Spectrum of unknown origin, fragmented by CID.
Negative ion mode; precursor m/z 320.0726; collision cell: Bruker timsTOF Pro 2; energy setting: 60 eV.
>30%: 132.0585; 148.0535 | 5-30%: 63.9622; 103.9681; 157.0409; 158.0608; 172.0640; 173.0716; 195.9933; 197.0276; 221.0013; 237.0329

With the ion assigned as [M-H]-, the free molecule has mass 320.0726 + 1.0073 = 321.0799.
Tolerance 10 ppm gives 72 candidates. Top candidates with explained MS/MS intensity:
C12H20NO5PS -0.3 ppm, 98%
C10H14F2N5O3P -1.1 ppm, 95%
C14H15N3O4S +4.8 ppm, 100%
Equal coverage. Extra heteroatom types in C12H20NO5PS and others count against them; C14H15N3O4S stands (+4.8 ppm, RDBE 9).
Peak-by-peak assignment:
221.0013 C9H5N2O3S-, loss of C5H9NO
197.0276 C9H9O3S-, loss of C5H5N3O
63.9622 O2S-, loss of C14H14N3O2
Structural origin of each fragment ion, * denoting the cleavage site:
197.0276 *S(=O)(=O)c1ccc2c(c1)CC(C)O2
Structure: c1(NS(=O)(=O)c2ccc3c(c2)CC(C)O3)nnc(C2CC2)o1 (C14H15N3O4S).
